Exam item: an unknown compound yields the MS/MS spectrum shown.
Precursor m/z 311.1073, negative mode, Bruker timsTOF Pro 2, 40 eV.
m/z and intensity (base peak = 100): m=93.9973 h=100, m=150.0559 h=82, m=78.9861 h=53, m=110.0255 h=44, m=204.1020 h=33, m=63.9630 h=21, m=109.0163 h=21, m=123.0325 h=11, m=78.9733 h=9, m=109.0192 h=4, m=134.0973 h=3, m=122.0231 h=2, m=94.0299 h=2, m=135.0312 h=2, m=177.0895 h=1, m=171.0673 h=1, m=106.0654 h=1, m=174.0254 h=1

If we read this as [M-H]-, the neutral should be 311.1073 + 1.0073 = 312.1146 Da.
10 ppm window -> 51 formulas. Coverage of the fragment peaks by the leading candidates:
C14H20N2O4S +0.6 ppm, 100%
C13H18FN4O2P -1.8 ppm, 95%
C11H21FN2O5S -3.0 ppm, 97%
C8H21N6O3PS +3.9 ppm, 100%
C10H19F2N4O3P -5.5 ppm, 94%
Result: C14H20N2O4S (+0.6 ppm, RDBE 6). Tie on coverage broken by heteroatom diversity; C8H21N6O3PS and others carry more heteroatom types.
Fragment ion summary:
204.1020 C12H14NO2-, loss of C2H5NO2S
150.0559 C8H8NO2-, loss of C6H11NO2S
123.0325 C6H5NO2-, loss of C8H14NO2S
110.0255 C5H4NO2-, loss of C9H15NO2S
109.0163 C5H3NO2-, loss of C9H16NO2S
93.9973 CH4NO2S-, loss of C13H15NO2
78.9861 CH3O2S-, loss of C13H16N2O2
78.9733 HNO2S-, loss of C14H18NO2
63.9630 O2S-, loss of C14H19N2O2
Our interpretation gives N-[(cyclohex-3-en-1-yl)methyl]-5-(methanesulfonamidomethyl)furan-2-carboxamide (C14H20N2O4S): C(=O)(NCC1CC=CCC1)c1ccc(CNS(C)(=O)=O)o1
